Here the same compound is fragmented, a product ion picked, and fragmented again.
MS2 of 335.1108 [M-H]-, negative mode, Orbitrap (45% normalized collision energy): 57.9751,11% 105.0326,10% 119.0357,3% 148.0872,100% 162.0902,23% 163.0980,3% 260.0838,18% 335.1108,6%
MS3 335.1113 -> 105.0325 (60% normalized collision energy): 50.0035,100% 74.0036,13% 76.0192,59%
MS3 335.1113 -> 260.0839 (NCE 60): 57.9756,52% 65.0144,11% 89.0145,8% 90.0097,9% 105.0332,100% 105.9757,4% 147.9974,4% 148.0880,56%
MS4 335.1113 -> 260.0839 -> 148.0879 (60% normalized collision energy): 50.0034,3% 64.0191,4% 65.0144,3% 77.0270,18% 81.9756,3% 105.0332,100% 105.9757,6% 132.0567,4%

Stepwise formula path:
C14H19N6S2- -(C3H7S)-> C11H12N6S-
{"formula": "C14H20N6S2", "smiles": "C(SC(C)C)c1nnc2sc(-c3cc(CC(C)C)[nH]n3)nn12"}
